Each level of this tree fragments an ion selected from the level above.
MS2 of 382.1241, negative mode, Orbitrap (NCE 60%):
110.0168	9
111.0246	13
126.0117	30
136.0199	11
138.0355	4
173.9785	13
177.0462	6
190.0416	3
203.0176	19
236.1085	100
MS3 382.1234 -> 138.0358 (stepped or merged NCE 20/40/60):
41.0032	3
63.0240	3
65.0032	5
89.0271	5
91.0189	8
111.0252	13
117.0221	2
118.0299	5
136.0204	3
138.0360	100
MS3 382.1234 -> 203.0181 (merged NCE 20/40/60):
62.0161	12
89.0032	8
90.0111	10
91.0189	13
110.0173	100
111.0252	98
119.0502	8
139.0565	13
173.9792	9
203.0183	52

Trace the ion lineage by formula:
C17H21FN3O4S- -(C9H13N3O)-> C8H8FO3S-
- Adduct: [M-H]-
- So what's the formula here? C17H22FN3O4S
- Output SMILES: CCOc1ccc(S(=O)(=O)Nc2cnn(CC3CCOCC3)c2)cc1F
